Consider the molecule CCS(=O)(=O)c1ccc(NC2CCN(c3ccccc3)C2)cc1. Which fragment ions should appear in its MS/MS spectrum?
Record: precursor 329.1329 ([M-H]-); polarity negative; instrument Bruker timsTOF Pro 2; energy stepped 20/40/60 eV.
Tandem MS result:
Intense, 30-100%: 329.134. Moderate, 5-30%: 106.066 146.061 184.044 208.101 236.132 252.127 300.095.
CCS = 186.0
